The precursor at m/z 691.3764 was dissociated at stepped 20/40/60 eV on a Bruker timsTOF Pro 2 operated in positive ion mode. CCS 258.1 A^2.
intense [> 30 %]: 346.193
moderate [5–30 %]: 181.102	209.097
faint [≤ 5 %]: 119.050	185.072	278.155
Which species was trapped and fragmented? [2M+H]+
Empirical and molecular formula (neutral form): C22H23N3O
Substructures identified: amide; benzene ring; pyrrolidine; imidazole
Top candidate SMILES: N1(C(=O)c2cccc(Cn3ccnc3)c2)CCCC1Cc1ccccc1
